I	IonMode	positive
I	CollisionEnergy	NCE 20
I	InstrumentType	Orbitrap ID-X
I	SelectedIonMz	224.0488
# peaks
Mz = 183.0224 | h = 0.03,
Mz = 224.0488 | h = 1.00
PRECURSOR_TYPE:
[M+H]+
Based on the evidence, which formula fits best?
C9H9N3O2S
What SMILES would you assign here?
Cc1nc(-c2cnn(C)c2)sc1C(=O)O
